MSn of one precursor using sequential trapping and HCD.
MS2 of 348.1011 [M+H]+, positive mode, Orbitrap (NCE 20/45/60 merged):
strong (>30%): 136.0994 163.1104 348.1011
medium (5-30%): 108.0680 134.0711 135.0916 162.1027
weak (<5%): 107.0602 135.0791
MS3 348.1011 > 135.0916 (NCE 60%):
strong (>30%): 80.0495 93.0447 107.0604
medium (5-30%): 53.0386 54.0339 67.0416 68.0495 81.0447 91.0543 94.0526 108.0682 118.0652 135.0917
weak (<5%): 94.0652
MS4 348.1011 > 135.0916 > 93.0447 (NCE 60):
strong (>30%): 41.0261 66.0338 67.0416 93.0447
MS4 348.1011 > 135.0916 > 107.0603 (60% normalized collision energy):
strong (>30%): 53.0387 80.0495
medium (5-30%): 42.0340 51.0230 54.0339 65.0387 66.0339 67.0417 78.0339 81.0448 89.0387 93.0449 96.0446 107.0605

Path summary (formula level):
C16H18N3O4S+ -(C8H7NO4S)-> C8H11N2+ -(C3H6)-> C5H5N2+
C16H18N3O4S+ -(C8H7NO4S)-> C8H11N2+ -(C2H4)-> C6H7N2+
Formula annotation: C16H17N3O4S. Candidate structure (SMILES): O=S(=O)(Nc1ccc(N2CCCC2)nc1)c1cccc2c1OCO2. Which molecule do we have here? N-[6-(pyrrolidin-1-yl)pyridin-3-yl]-1,3-dioxaindane-4-sulfonamide.
